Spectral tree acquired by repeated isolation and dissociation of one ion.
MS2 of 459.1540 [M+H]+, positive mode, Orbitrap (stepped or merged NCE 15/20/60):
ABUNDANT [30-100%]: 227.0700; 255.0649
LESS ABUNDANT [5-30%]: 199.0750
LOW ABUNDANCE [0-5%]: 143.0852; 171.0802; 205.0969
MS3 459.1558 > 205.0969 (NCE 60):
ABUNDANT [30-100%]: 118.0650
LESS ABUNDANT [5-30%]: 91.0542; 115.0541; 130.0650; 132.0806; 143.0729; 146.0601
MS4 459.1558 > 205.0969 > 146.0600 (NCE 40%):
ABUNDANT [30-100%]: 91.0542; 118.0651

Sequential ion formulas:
C26H23N2O6+ -(C15H10O4)-> C11H13N2O2+ -(C2H5NO)-> C9H8NO+
Q: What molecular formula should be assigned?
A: C26H22N2O6
Q: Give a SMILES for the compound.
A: Cc1coc2cc3oc(=O)c(CC(=O)NC(Cc4c[nH]c5ccccc45)C(=O)O)c(C)c3cc12
Q: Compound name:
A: EiM07-29544
